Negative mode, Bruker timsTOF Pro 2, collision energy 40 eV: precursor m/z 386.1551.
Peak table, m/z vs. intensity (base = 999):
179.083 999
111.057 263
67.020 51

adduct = [M+HCOO]-
formula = C16H21F2N3O3
smiles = C(=O)(c1ccco1)N1CCN(C(=O)NC2CCC(F)(F)CC2)CC1
